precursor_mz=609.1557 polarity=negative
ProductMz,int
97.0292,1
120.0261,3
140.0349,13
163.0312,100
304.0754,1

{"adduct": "[2M-H]-", "formula": "C14H12FN3O4", "precursor_ion": "C28H23F2N6O8-", "fragments": "163.0312 C8H4FN2O-; 140.0349 C6H6NO3-", "smiles": "O=C(NC1CC(C(=O)O)C1)c1noc(-c2cccc(F)c2)n1", "name": "(1r,3r)-3-[5-(3-fluorophenyl)-1,2,4-oxadiazole-3-amido]cyclobutane-1-carboxylic acid", "instrument": "Bruker timsTOF Pro 2", "collision_energy": "60 eV", "ccs": "246.1"}
